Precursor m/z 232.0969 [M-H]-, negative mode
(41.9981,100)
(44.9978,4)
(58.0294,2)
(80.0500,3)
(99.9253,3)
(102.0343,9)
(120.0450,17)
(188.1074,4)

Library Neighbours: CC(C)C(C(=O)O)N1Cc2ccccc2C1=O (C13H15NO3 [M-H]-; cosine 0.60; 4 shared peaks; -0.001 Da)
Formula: C13H15NO3
Diagnostic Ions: 41.9981 = cyanate
Groups: carboxylic acid, amide, benzene ring, piperidine
Smiles: O=C(O)C1CCCN(C(=O)c2ccccc2)C1
Name: 1-Benzoylpiperidine-3-carboxylic acid
Instrument: Orbitrap ID-X
Collision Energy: 60% (normalized)
